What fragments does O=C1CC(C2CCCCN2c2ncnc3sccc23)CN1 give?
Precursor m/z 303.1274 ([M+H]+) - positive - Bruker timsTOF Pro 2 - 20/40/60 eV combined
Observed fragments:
m/z = 135.002 137.017 152.028 164.028 177.103 178.043 190.044 194.129 218.075 259.091 286.101 303.128
I(rel) = 0.10 0.03 0.10 0.12 0.03 0.03 0.10 0.02 0.13 0.05 0.04 1.00
assignment = [C6H3N2S+] [C6H5N2S+] [C6H6N3S+] [C7H6N3S+] - [C8H8N3S+] [C9H8N3S+] - [C11H12N3S+] [C14H15N2OS+] [C15H16N3OS+] [C15H19N4OS+]
